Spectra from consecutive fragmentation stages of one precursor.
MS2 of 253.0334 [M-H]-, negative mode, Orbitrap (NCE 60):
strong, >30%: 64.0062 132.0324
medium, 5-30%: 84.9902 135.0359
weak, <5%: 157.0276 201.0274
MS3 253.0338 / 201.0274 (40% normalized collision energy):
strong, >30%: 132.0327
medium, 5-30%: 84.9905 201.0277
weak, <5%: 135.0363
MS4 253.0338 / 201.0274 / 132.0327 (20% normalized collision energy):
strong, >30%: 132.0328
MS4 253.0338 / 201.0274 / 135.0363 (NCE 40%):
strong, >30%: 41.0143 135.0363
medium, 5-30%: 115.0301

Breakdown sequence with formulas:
C10H4F3N4O-, minus C2N2 gives C8H4F3N2O-
Formula: C10H5F3N4O
Smiles: FC(F)(F)Oc1ccc(NN=C(C#N)C#N)cc1
Name: FCCP
